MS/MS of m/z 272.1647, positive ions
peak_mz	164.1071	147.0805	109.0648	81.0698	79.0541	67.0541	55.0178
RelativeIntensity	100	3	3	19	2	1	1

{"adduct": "[M+H]+", "formula": "C17H21NO2", "smiles": "COc1ccc(C2(NC(=O)C3CC3C3CC3)CC2)cc1", "instrument": "Orbitrap ID-X", "collision_energy": "20% (normalized)"}
